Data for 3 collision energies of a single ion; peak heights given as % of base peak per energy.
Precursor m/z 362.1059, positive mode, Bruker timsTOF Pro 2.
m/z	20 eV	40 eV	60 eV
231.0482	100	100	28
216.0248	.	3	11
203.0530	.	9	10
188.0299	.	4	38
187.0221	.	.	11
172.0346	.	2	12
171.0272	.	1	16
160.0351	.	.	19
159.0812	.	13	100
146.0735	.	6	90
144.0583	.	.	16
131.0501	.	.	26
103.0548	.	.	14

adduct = [M+H]+
formula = C18H19NO5S
smiles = OC(=O)C1COCCN1C(=O)c1cc(-c2ccc(OC)cc2)c(C)s1
